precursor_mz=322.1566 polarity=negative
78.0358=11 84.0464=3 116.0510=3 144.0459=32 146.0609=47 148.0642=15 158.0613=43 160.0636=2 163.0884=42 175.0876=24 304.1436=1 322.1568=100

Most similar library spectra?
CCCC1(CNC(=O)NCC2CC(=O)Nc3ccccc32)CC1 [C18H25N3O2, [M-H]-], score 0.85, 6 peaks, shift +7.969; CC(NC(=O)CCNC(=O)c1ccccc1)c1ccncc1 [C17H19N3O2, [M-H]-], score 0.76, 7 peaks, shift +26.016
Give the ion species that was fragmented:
[M-H]-
Give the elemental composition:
C19H21N3O2
The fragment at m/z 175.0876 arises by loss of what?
C9H9NO
Give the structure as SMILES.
CC(NC(=O)CCC1Cc2ccccc2NC1=O)c1ccncc1
Give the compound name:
3-(2-oxo-1,2,3,4-tetrahydroquinolin-3-yl)-N-[1-(pyridin-4-yl)ethyl]propanamide
MS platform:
Bruker timsTOF Pro 2
Collision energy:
stepped 20/40/60 eV
Collision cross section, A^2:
180.8
